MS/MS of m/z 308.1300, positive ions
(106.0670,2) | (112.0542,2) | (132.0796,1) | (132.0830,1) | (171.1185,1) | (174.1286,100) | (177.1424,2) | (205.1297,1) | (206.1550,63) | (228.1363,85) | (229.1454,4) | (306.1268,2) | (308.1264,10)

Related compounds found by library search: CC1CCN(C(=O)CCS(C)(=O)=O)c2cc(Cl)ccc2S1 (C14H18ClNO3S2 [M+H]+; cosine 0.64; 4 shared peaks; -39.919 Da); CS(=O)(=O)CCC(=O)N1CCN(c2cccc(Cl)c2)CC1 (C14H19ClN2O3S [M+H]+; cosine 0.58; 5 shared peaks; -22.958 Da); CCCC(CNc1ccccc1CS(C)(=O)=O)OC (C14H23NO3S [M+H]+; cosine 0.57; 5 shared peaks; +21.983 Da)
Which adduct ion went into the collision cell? [M+Na]+
Mass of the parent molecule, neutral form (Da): 285.1399
Best-fit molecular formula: C14H23NO3S
Which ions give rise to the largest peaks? 228.1363 C13H19NNaO+, 206.1550 C13H20NO+, 174.1286 C12H16N+
What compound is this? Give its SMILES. CCC(C)(CNc1ccccc1CS(C)(=O)=O)OC
Instrument: Bruker timsTOF Pro 2
Which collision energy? 20 eV
Collision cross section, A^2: 168.4
